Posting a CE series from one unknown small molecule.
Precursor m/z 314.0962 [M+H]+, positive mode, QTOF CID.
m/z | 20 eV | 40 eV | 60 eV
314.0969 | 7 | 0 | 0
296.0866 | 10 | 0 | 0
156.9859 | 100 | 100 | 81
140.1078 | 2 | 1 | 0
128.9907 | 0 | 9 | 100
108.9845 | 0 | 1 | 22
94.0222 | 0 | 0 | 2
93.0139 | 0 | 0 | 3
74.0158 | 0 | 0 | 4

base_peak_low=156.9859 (C7H3ClFO+); base_peak_high=128.9907 (C6H3ClF+)
Write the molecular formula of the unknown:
C15H17ClFNO3
SMILES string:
O=C(O)CCC1CCCCN1C(=O)c1ccc(Cl)cc1F
